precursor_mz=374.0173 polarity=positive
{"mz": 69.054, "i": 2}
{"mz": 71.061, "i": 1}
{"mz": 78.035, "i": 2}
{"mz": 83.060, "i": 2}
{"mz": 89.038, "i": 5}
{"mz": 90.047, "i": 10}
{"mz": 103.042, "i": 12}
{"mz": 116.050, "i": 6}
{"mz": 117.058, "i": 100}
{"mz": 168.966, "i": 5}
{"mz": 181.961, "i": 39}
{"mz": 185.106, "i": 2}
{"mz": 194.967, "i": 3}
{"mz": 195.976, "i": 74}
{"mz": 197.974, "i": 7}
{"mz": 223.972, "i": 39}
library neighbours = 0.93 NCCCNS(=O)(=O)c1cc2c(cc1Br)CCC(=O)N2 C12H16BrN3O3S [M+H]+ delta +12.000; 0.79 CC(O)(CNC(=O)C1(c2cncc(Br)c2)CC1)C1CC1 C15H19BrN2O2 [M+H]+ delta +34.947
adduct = [M+H]+
neutral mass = 373.0096
formula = C13H16BrN3O3S
fragments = 223.972 C9H7BrNO+, 195.976 C8H7BrN+, 181.961 C7H5BrN+, 117.058 C8H7N+, 116.050 C8H6N+
smiles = NC1CCN(S(=O)(=O)c2cc3c(cc2Br)CCC(=O)N3)C1
instrument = Bruker timsTOF Pro 2
collision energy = 60 eV
ccs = 182.0
